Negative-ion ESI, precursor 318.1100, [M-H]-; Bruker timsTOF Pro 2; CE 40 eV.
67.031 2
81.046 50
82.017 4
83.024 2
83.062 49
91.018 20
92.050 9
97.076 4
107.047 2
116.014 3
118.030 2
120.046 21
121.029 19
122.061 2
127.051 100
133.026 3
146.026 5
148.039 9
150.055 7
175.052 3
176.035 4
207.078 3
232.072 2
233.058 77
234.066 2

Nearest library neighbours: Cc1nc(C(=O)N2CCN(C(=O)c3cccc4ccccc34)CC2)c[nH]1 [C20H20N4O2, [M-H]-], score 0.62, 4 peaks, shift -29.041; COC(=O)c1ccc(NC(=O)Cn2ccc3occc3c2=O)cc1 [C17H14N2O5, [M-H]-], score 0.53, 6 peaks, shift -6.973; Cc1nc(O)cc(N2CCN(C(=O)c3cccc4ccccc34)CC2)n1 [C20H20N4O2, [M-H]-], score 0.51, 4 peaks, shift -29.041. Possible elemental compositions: C15H17N3O5 (+1.4 ppm), C11H24F2NO3PS (-3.1 ppm), C8H22FN5O3S2 (+7.7 ppm); 50 CHNOPSFCl formulas within 10 ppm. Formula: C15H17N3O5. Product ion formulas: 127.051 C5H7N2O2-; 83.062 C4H7N2-; 81.046 C4H5N2-. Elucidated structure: CC(C)c1noc(=O)n1CC(=O)NCc1ccc2c(c1)OCO2. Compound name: N-[(1,3-dioxaindan-5-yl)methyl]-2-[5-oxo-3-(propan-2-yl)-4,5-dihydro-1,2,4-oxadiazol-4-yl]acetamide.
